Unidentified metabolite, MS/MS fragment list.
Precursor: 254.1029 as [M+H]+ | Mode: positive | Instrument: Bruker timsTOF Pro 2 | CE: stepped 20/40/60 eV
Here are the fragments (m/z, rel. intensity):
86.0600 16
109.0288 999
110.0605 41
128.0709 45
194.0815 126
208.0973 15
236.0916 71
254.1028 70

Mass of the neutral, [M+H]+ basis: 254.1029 - 1.0073 = 253.0956 Da
Candidates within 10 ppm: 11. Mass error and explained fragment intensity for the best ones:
C12H15NO5 +2.4 ppm, 100%
C10H17F2NO2S +3.2 ppm, 24%
C7H16ClN5O3 +5.8 ppm, 21%
C10H12FN5O2 -7.4 ppm, 84%
C11H16N3O2P -9.4 ppm, 84%
C12H15NO5 (+2.4 ppm, RDBE 6) gives the best fit to the product ions.
Assign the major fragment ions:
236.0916 C12H14NO4+, loss of water (H2O)
194.0815 C10H12NO3+, loss of acetic acid (C2H4O2)
128.0709 C6H10NO2+, loss of C6H6O3
110.0605 C6H8NO+, loss of C6H8O4
109.0288 C6H5O2+, loss of C6H11NO3
Explained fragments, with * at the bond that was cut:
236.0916 *C(=O)CC1CN(C(=O)c2ccc(C)o2)CCO1
194.0815 *C1CN(C(=O)c2ccc(C)o2)CCO1
109.0288 *C(=O)c1ccc(C)o1
The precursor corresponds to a C12H15NO5 species with structure Cc1ccc(C(=O)N2CCOC(CC(=O)O)C2)o1.
